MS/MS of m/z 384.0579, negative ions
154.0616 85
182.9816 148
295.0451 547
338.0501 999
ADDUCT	[M+HCOO]-
NEUTRAL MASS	339.0582
FORMULA	C14H18BrN3O2
RDBE	7
SMILES	Cc1cc(Br)ccc1CC(=O)NC1CCN(C(N)=O)C1
NAME	3-[2-(4-bromo-2-methylphenyl)acetamido]pyrrolidine-1-carboxamide
INSTRUMENT	Bruker timsTOF Pro 2
COLLISION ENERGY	20 eV
CCS	182.7
